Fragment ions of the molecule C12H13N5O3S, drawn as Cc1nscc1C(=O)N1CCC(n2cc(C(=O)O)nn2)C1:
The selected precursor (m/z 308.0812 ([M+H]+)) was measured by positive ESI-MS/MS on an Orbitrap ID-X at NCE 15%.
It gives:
strong (>30%): 126.001
medium (5-30%): 195.059 264.091
weak (<5%): 70.065 137.071 308.081
